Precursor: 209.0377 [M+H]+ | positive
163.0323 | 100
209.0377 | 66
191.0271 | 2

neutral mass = 208.0306
formula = C9H8N2O2S
smiles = c1cccc2nc(NCC(=O)O)sc12
instrument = Orbitrap ID-X
collision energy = NCE 20
